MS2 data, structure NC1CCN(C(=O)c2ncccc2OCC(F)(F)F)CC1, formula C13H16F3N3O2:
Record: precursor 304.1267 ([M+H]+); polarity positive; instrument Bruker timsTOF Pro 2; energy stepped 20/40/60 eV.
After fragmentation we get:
strong (>30%): 176.033 [C7H5F3NO+] 221.054 [C8H8F3N2O2+] 304.127 [C13H17F3N3O2+]
medium (5-30%): 84.025 84.082 [C5H10N+] 96.025 156.027 204.028 [C8H5F3NO2+] 287.101 [C13H14F3N2O2+]
weak (<5%): 112.020 128.032 233.054 [C9H8F3N2O2+]
Collision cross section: 163.5
